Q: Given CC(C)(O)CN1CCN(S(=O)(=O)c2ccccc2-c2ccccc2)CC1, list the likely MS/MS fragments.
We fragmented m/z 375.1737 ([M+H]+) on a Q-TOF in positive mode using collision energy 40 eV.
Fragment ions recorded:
>30%: 98.097 99.093 140.132 357.165 97.078 139.124
5-30%: 71.073 112.113
